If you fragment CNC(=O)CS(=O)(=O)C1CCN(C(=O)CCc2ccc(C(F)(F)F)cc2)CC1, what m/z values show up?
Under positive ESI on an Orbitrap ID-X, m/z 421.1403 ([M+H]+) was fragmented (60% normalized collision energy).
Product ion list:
large [> 30 %]	84.081 [C5H10N+]
medium [5–30 %]	56.049 [C3H6N+],173.057 [C9H8F3+],153.051 [C9H7F2+],55.054 [C4H7+],133.045 [C9H6F+]
small [≤ 5 %]	74.060 [C3H8NO+],221.096,82.065 [C5H8N+],67.054 [C5H7+],190.053 [C7H12NO3S+]
